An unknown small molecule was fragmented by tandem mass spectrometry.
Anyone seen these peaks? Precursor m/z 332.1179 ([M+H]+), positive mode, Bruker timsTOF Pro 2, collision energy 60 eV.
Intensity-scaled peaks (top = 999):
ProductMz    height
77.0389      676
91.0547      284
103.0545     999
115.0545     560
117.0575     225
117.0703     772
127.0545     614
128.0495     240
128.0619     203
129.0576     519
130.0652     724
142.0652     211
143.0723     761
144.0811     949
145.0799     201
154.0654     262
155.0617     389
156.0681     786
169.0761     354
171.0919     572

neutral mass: 331.1103
formula: C15H17N5O2S
rdbe: 10
smiles: CC(NS(=O)(=O)c1cnn(C)c1)c1cccc(-n2cccn2)c1
name: 1-methyl-N-{1-[3-(1H-pyrazol-1-yl)phenyl]ethyl}-1H-pyrazole-4-sulfonamide
